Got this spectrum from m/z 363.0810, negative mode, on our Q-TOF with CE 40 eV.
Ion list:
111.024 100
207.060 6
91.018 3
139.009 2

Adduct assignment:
[M-H]-
Predicted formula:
C17H17FN2O4S
Anyone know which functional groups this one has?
carboxylic acid, amide, benzene ring, pyrrolidine, thiazole, aryl fluoride
SMILES:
Cc1nc(COc2ccc(F)cc2)sc1C(=O)N1CCCC1C(=O)O
Known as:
(2R)-1-{2-[(4-fluorophenoxy)methyl]-4-methyl-1,3-thiazole-5-carbonyl}pyrrolidine-2-carboxylic acid
